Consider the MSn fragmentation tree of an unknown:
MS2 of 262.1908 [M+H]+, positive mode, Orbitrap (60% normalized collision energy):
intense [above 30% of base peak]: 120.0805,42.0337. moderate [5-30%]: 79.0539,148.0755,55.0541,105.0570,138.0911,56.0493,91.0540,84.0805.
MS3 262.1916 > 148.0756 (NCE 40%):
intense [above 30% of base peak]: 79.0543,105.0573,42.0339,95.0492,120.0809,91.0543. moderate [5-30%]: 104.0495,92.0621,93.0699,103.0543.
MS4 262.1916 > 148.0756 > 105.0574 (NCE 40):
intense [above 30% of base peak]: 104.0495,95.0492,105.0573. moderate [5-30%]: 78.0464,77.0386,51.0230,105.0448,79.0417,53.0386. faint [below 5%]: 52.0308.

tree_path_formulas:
C15H24N3O+ -(C6H14N2)-> C9H10NO+ -(C2H3O)-> C7H7N+
1. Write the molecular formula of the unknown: C15H23N3O
2. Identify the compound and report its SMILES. c1c(C(=O)N(C)C2CCNCC2)cccc1N(C)C
